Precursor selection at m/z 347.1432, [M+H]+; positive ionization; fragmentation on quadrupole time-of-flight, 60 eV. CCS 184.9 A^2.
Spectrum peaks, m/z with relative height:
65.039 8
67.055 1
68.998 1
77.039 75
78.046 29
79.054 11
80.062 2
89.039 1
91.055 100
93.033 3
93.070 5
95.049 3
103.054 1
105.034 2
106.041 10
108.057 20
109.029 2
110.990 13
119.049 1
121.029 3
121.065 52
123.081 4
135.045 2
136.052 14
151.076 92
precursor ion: C18H23N2O3S+
formula: C18H22N2O3S
smiles: COc1cc(CN2CCC(NC(=O)c3cccs3)C2)cc(OC)c1
